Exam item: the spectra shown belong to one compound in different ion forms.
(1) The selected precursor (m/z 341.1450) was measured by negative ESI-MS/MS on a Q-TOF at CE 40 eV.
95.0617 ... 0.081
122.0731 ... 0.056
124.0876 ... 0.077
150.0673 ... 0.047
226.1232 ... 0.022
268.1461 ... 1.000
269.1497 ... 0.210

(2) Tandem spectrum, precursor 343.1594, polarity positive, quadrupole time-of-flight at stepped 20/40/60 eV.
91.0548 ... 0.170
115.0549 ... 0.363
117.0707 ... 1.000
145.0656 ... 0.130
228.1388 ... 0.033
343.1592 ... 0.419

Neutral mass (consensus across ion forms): 342.1523 from 341.1450 as [M-H]-, 342.1521 from 343.1594 as [M+H]+
FORMULA	C18H22N4OS
FRAGMENTS	from the [M+H]+ precursor, 228.1388 C15H18NO+, 145.0656 C10H9O+, 117.0707 C9H9+, 115.0549 C9H7+, 91.0548 C7H7+
SMILES	c1(C)nsc(NC2CCCN(C(=O)C3(c4ccccc4)CC3)C2)n1
